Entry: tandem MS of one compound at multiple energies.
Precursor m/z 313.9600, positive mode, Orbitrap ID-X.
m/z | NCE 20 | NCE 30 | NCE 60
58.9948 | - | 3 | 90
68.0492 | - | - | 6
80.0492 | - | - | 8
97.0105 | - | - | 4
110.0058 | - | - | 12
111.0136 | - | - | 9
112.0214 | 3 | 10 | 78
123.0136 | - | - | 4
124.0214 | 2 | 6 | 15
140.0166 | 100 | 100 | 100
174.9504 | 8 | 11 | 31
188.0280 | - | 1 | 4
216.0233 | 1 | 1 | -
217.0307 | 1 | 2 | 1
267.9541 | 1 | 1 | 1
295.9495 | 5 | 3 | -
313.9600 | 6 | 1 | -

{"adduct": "[M+H]+", "fragments": "174.9504 C4H4BrN2O+; 140.0166 C6H6NOS+; 124.0214 C6H6NS+; 112.0214 C5H6NS+; 110.0058 C5H4NS+", "formula": "C10H8BrN3O2S", "smiles": "C1OCC1(Oc1ncc(Br)cn1)c1nccs1"}
